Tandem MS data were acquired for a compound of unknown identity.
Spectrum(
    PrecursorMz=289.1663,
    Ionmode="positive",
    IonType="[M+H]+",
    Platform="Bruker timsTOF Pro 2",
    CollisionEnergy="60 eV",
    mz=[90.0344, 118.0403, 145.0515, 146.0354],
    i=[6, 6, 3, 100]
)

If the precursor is [M+H]+, then M = 289.1663 - 1.0073 = 288.1590 Da.
Filtering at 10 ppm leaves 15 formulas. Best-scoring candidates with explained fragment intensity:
C8H20N10S -1.0 ppm, 92%
C15H20N4O2 +1.4 ppm, 100%
C13H25N2O3P -4.4 ppm, 95%
C14H25ClN2O2 -5.0 ppm, 95%
C13H19F3N4 +9.9 ppm, 92%
The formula C15H20N4O2 best accounts for the observed fragments, at +1.4 ppm and RDBE 8.
Top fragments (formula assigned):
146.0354 C7H4N3O+, loss of C8H17NO
145.0515 C7H5N4+, loss of C8H16O2
118.0403 C6H4N3+, loss of C9H17NO2
90.0344 C6H4N+, loss of C9H17N3O2
Match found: C15H20N4O2 / CC1(C)CC(NC(=O)c2cnn3ncccc23)C(C)(C)O1
